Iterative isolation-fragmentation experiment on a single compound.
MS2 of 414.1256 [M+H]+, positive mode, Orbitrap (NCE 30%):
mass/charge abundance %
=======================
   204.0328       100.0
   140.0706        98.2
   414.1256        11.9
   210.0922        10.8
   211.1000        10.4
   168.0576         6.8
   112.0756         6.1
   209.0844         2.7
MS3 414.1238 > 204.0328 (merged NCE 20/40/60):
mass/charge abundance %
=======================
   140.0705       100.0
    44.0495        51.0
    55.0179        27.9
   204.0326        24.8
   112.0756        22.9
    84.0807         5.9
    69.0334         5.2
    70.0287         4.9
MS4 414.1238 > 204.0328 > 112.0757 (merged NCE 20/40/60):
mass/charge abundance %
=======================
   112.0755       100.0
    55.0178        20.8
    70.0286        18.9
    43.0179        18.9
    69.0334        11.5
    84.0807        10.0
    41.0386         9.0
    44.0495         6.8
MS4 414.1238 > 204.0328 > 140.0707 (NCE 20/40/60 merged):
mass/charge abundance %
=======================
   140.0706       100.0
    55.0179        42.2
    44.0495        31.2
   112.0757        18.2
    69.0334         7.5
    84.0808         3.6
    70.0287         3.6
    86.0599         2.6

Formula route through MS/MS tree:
C18H25ClN3O4S+ -(C11H15ClN2)-> C7H10NO4S+ -(CO3S)-> C6H10NO+
C18H25ClN3O4S+ -(C11H15ClN2)-> C7H10NO4S+ -(O2S)-> C7H10NO2+
formula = C18H24ClN3O4S
smiles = C(CN1C(=O)CCCC1=O)S(=O)(=O)N1CCN(c2cc(Cl)ccc2C)CC1
